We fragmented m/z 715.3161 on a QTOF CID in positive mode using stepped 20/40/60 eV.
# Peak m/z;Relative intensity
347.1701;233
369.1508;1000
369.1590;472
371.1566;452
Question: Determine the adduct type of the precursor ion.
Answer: [2M+Na]+
Question: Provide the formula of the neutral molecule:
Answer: C17H22N4O4
Question: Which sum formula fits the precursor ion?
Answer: C34H44N8NaO8+
Question: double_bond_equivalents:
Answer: 9
